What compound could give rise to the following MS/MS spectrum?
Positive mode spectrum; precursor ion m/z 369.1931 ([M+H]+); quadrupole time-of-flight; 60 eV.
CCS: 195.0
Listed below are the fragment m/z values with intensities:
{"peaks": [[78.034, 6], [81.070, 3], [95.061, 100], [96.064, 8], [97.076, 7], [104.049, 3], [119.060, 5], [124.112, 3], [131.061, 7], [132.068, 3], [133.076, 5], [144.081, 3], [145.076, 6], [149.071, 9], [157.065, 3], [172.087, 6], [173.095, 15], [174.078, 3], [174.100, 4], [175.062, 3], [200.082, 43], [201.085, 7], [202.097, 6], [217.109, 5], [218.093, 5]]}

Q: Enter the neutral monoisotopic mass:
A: 368.1848
Q: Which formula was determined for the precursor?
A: C20H25N4O3+
Q: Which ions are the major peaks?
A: 217.109 C11H13N4O+; 202.097 C11H12N3O+; 200.082 C11H10N3O+; 172.087 C10H10N3+; 149.071 C8H9N2O+; 97.076 C5H9N2+; 95.061 C5H7N2+; 78.034 C5H4N+
Q: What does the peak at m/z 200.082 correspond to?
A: C11H10N3O+
Q: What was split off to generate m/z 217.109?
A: C9H12O2
Q: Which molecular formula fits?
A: C20H24N4O3
Q: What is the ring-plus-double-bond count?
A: 11
Q: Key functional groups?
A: carboxylic acid, amide, pyridine, pyrrolidine, pyrazole
Q: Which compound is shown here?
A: 1-[6-(3,5-dimethyl-1H-pyrazol-1-yl)pyridine-3-carbonyl]-octahydro-1H-indole-2-carboxylic acid
Q: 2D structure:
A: c1cc(C(=O)N2C(C(=O)O)CC3CCCCC32)cnc1-n1nc(C)cc1C
